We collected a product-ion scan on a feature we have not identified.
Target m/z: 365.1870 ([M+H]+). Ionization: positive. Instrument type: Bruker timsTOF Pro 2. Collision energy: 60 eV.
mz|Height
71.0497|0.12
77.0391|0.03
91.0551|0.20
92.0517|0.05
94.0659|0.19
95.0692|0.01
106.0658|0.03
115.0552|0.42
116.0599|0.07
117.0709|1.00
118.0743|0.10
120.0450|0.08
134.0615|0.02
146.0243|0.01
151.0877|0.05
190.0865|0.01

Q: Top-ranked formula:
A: C22H24N2O3
Q: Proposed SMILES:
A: CN(C(=O)c1cccc(NC(=O)C2CCCO2)c1)C1CCc2ccccc21
Q: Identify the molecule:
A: N-{3-[(2,3-dihydro-1H-inden-1-yl)(methyl)carbamoyl]phenyl}oxolane-2-carboxamide
